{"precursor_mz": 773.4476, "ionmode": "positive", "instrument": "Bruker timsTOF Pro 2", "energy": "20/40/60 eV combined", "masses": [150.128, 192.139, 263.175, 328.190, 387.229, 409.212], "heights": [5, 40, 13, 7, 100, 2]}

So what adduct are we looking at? [2M+H]+
Formula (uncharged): C22H30N2O4
Can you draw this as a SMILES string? COc1ccc(OCCNC(=O)C23CC4CC(CC(NC(C)=O)(C4)C2)C3)cc1
